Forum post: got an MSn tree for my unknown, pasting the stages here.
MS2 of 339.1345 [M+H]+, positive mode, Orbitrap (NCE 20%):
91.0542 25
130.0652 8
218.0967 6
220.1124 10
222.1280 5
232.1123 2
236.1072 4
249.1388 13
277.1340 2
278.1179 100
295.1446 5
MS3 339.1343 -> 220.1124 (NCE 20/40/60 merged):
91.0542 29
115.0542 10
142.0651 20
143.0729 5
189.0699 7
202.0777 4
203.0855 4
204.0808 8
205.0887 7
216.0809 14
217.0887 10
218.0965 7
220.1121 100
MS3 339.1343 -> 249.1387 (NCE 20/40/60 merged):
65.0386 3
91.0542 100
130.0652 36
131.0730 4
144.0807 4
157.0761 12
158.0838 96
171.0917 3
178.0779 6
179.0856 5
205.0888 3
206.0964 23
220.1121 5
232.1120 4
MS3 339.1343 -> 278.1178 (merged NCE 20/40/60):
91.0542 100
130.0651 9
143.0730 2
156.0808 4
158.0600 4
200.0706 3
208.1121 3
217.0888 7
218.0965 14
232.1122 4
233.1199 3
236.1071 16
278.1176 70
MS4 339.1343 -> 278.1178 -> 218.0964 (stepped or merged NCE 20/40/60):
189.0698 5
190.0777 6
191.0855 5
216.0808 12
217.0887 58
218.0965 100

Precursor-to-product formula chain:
C19H19N2O4+ -(C2H2O4)-> C17H17N2+
C19H19N2O4+ -(CH3NO2)-> C18H16NO2+ -(C2H4O2)-> C16H12N+
FORMULA: C19H18N2O4
SMILES: O=C(NC(Cc1c[nH]c2ccccc12)C(=O)O)OCc1ccccc1
